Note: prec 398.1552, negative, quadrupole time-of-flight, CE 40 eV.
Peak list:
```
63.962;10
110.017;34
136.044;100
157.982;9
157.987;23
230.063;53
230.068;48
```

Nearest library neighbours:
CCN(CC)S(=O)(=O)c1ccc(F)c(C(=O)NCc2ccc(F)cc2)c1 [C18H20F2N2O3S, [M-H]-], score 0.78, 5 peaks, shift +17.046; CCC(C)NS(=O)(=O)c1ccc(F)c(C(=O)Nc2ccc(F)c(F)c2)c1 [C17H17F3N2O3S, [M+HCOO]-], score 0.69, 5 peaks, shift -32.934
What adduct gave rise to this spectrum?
[M-H]-
Molecular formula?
C18H26FN3O4S
Formula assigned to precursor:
C18H25FN3O4S-
2D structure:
Fc1ccc(S(=O)(=O)N(CC)CC)cc1C(=O)NCCC(=O)N1CCCC1
